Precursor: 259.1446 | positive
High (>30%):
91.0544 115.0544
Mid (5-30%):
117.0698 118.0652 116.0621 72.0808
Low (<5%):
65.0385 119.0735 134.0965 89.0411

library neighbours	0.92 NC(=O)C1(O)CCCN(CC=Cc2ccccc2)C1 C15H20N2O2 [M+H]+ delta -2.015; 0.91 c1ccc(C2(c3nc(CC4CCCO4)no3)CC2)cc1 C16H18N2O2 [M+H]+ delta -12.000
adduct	[M+H-NH3]+
formula	C15H21N3O2
smiles	CC(C)(CNC(=O)NC1CC1c1ccccc1)C(N)=O
instrument	Bruker timsTOF Pro 2
collision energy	60 eV
ccs	160.8
